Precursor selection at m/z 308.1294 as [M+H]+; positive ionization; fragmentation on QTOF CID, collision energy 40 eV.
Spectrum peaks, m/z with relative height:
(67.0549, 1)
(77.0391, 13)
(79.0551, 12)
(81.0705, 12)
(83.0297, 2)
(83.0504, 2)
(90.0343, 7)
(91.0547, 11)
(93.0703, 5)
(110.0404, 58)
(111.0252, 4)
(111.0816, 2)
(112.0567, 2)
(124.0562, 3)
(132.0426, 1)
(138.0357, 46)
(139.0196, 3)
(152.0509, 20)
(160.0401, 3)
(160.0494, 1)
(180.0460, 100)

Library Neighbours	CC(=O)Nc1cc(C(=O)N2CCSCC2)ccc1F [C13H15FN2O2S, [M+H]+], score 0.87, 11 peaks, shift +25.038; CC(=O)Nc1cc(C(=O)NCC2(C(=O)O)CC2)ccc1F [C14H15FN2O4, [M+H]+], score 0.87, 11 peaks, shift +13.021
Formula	C16H18FNO4
Precursor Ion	C16H19FNO4+
Fragments	180.0460 C9H7FNO2+; 138.0357 C7H5FNO+; 110.0404 C6H5FN+
Groups	ester, amide, benzene ring, aryl fluoride
Smiles	CC(=O)Nc1cc(C(=O)OC2(C3CCOC3)CC2)ccc1F
